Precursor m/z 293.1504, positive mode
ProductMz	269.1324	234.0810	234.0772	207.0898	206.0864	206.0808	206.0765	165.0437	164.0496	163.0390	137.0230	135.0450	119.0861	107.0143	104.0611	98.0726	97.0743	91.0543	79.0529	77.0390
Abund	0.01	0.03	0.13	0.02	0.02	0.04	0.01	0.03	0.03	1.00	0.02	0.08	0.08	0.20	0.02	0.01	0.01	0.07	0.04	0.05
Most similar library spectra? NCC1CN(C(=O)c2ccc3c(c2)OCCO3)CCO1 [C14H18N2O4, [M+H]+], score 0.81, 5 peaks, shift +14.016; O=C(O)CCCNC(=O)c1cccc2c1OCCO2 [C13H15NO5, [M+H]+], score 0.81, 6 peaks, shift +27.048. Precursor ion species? [M+H]+. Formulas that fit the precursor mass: C15H20N2O4 (+2.8 ppm), C13H25O5P (-2.9 ppm), C15H20F4O (-6.5 ppm), C14H23F2O2P (+9.4 ppm); 24 CHNOPSFCl formulas within 10 ppm. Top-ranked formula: C15H20N2O4. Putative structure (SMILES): CCN(C)C(=O)C(C)NC(=O)c1ccc2c(c1)OCCO2. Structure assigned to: 2-[(2,3-dihydro-1,4-benzodioxin-6-yl)formamido]-N-ethyl-N-methylpropanamide. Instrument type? Bruker timsTOF Pro 2. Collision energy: stepped 20/40/60 eV. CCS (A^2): 241.2.
